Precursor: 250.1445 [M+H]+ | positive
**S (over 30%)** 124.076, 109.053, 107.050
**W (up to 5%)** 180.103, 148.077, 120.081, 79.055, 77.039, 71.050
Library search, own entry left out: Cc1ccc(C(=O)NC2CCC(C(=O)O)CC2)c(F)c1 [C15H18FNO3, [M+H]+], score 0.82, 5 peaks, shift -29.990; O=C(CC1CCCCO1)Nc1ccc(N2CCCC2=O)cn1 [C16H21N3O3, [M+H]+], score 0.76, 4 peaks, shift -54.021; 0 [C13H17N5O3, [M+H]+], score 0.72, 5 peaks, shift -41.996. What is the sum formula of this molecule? C14H19NO3. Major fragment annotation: 124.076 C7H10NO+; 107.050 C7H7O+; 79.055 C6H7+. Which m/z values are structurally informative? 77.039 = phenyl. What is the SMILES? c1c(NC(=O)CC)ccc(C)c1OC1CCOC1. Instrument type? Bruker timsTOF Pro 2. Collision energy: 40 eV. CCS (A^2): 154.2.
